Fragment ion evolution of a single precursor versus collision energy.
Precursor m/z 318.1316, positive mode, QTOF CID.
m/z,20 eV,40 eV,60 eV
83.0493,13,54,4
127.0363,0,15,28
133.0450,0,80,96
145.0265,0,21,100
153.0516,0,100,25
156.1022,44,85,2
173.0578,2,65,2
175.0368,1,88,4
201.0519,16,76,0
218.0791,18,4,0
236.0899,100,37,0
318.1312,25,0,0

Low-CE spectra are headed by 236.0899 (C10H13F3NO2+); high-CE spectra are headed by 145.0265 (C7H4F3+).
{"adduct": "[M+H]+", "fragments": "236.0899 C10H13F3NO2+, 218.0791 C10H11F3NO+, 145.0265 C7H4F3+, 83.0493 C5H7O+", "formula": "C15H18F3NO3", "smiles": "O=C(NCC(O)COc1ccc(C(F)(F)F)cc1)C1CCC1"}
